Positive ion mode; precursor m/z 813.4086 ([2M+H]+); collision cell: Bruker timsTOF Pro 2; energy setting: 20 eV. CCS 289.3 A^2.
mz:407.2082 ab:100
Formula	C23H26N4O3
Rdbe	13
